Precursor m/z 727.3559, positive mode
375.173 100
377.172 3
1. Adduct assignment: [2M+Na]+
2. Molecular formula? C18H28N2O3S
3. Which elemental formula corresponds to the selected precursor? C36H56N4NaO6S2+
4. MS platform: Bruker timsTOF Pro 2
5. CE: stepped 20/40/60 eV
6. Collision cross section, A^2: 263.6
